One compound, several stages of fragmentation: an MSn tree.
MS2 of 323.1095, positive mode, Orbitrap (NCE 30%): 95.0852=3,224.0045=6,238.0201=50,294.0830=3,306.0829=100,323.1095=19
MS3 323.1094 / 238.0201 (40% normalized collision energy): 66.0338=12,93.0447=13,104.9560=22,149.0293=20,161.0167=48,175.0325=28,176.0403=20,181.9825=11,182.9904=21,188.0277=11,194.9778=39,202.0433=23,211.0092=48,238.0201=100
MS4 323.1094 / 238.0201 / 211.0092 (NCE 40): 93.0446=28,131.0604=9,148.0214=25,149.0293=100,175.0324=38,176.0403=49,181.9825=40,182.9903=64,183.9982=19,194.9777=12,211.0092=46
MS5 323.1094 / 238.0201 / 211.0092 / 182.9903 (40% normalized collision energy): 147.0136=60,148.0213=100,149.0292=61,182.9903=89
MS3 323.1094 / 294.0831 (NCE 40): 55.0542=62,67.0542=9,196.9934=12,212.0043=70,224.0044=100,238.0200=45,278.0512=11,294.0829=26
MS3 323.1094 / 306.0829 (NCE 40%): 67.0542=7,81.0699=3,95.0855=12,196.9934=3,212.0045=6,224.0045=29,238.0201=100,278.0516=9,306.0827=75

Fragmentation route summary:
C15H20ClN4S+, minus C5H11N gives C10H9ClN3S+, minus CHN gives C9H8ClN2S+, minus CH2N gives C8H6ClNS+
C15H20ClN4S+, minus CH3N gives C14H17ClN3S+
C15H20ClN4S+, minus H3N gives C15H17ClN3S+
1. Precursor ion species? [M+H]+
2. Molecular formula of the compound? C15H19ClN4S
3. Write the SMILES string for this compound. CC(N)C1CCCN(c2ccc(-c3ccc(Cl)s3)nn2)C1
4. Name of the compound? 1-{1-[6-(5-chlorothiophen-2-yl)pyridazin-3-yl]piperidin-3-yl}ethan-1-amine
